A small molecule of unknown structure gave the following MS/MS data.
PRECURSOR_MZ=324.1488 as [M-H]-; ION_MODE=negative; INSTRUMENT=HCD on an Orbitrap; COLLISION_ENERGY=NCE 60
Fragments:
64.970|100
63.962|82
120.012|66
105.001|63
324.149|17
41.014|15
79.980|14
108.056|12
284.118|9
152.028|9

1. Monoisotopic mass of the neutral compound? 325.1572
2. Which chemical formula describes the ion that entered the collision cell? C14H22N5O2S-
3. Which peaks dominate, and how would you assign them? 120.012 C3H6NO2S-; 64.970 HO2S-; 63.962 O2S-
4. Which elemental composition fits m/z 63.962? O2S-
5. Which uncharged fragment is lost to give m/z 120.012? C11H16N4
6. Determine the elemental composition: C14H23N5O2S
7. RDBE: 6
8. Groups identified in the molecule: tertiary amine; sulfonamide; piperidine
9. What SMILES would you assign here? O=S(=O)(NC1CCCN(Cc2nnc3n2CCC3)C1)C1CC1
